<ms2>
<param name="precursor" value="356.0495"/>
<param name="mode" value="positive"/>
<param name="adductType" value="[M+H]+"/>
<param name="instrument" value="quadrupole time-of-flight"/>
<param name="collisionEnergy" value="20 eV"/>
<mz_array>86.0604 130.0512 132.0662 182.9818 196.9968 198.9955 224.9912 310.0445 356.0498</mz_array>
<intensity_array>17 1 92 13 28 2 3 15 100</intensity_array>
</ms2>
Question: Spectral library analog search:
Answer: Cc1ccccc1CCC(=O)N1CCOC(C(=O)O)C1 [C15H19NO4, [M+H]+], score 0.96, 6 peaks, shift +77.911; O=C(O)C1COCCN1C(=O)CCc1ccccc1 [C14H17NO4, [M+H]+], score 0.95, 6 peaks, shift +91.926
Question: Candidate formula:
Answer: C15H18BrNO4
Question: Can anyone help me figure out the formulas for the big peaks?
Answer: 310.0445 C14H17BrNO2+, 196.9968 C9H10Br+, 182.9818 C8H8Br+, 132.0662 C5H10NO3+, 86.0604 C4H8NO+
Question: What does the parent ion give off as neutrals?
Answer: CH2O2 (formic acid (or H2O + CO)) to 310.0445
Question: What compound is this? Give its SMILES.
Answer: Cc1cc(CCC(=O)N2CCOC(C(=O)O)C2)ccc1Br
